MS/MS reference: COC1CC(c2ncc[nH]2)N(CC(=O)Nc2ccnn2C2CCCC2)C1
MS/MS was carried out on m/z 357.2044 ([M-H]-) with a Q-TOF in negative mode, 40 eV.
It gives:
DOMINANT: [82.040 [C3H4N3-], 207.126 [C10H15N4O-]]
INTERMEDIATE: [107.060 [C6H7N2-], 117.045 [C7H5N2-], 139.061 [C5H7N4O-], 144.055 [C8H6N3-], 146.072 [C8H8N3-], 148.087 [C8H10N3-], 150.104 [C8H12N3-], 206.094 [C10H12N3O2-], 257.141 [C14H17N4O-]]
MINOR: [119.062 [C7H7N2-], 133.064, 172.053 [C9H6N3O-], 174.066 [C9H8N3O-], 178.099 [C9H12N3O-], 289.168 [C15H21N4O2-]]
Collision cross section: 194.3
